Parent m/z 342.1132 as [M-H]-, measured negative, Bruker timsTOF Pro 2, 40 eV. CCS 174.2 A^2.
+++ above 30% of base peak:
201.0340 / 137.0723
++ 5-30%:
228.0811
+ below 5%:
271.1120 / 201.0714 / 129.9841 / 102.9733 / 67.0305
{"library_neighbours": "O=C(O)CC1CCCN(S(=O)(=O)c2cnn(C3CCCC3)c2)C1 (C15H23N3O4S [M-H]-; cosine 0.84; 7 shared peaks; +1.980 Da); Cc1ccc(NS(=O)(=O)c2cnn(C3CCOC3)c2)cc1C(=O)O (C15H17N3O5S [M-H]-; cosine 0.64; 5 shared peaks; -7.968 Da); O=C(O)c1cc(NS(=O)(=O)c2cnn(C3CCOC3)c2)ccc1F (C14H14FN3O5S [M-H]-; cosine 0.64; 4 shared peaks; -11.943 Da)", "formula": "C14H21N3O5S", "fragments": "228.0811 C9H14N3O2S-; 201.0340 C7H9N2O3S-; 137.0723 C7H9N2O-", "smiles": "CC1(C)CCN(S(=O)(=O)c2cnn(C3CCOC3)c2)C1C(=O)O"}
